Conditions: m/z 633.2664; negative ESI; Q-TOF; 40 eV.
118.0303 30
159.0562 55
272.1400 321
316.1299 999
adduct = [2M-H]-
formula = C16H19N3O4
precursor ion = C32H37N6O8-
fragments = 316.1299 C16H18N3O4-; 272.1400 C15H18N3O2-; 159.0562 C9H7N2O-
groups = carboxylic acid, amide, phenol, benzene ring, pyrazole
smiles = CCC(C)C(NC(=O)c1cc(-c2ccccc2O)[nH]n1)C(=O)O
